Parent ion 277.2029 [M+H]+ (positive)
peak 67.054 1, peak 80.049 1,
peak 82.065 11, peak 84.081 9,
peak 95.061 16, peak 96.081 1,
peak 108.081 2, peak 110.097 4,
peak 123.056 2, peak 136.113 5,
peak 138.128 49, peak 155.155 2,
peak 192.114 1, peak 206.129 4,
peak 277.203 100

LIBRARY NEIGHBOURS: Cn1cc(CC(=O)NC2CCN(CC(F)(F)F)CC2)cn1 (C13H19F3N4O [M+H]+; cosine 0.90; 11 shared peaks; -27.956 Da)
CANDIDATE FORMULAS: C15H24N4O (+2.2 ppm), C15H32S2 (+3.9 ppm), C14H28O5 (+7.1 ppm); 8 CHNOPSFCl formulas within 10 ppm
FORMULA: C15H24N4O
DIAGNOSTIC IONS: 84.081 = tetrahydropyridinium (piperidine type)
GROUPS: amide, tertiary amine, piperidine, pyrazole
SMILES: C=C(C)CN1CCC(NC(=O)Cc2cnn(C)c2)CC1
INSTRUMENT: Bruker timsTOF Pro 2
COLLISION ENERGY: stepped 20/40/60 eV
CCS: 169.2
